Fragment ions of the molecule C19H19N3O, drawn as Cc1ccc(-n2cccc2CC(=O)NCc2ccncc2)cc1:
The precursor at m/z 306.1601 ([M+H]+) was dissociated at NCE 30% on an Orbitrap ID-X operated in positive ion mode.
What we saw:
108.068 3 C6H8N2+
109.076 24 C6H9N2+
135.055 40 C7H7N2O+
149.071 6 C8H9N2O+
170.096 100 C12H12N+
172.112 8 C12H14N+
198.091 10 C13H12NO+
213.102 4 C13H13N2O+
306.160 37 C19H20N3O+
